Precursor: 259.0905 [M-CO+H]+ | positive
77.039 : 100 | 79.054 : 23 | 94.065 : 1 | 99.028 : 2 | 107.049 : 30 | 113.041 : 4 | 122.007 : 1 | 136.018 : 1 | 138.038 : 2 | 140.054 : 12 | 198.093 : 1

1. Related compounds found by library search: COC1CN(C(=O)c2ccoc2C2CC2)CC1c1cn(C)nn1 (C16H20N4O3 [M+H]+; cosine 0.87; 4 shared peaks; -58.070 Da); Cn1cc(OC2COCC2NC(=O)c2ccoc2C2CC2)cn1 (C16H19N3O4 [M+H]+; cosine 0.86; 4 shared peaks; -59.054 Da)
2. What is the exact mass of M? 286.0776
3. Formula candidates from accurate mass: C7H16ClFN6OS (+0.9 ppm), C15H14N2O2S (+1.9 ppm), C11H14N2O7 (-6.9 ppm), C8H17ClFN4O2P (+6.9 ppm); 43 CHNOPSFCl formulas within 10 ppm
4. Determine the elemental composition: C15H14N2O2S
5. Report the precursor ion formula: C14H15N2OS+
6. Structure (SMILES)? Cc1sc(NC(=O)COc2ccccc2)c(C#N)c1C
7. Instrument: Bruker timsTOF Pro 2
8. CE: 40 eV
9. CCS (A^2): 161.0
